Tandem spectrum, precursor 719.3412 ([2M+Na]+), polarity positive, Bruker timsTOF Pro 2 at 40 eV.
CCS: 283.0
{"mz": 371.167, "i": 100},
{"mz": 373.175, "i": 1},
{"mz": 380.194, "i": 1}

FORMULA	C18H22F2N4O
